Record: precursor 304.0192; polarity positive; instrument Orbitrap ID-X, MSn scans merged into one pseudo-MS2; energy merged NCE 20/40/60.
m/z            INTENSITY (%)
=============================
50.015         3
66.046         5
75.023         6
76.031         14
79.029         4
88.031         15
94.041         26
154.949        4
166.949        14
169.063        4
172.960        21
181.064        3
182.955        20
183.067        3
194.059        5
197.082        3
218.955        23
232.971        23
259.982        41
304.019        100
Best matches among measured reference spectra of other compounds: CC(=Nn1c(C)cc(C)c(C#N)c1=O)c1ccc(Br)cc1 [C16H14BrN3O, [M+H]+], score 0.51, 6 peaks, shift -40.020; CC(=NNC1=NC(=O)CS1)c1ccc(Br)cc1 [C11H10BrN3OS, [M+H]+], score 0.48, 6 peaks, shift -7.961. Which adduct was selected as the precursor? [M+H]+. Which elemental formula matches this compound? C12H10BrN5. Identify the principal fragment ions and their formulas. 197.082 C11H9N4+, 194.059 C11H6N4+, 154.949 C6H4Br+, 76.031 C6H4+, 75.023 C6H3+. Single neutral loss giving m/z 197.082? CH2BrN. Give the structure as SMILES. CNc1ncnc2c1cnn2-c1cccc(Br)c1.
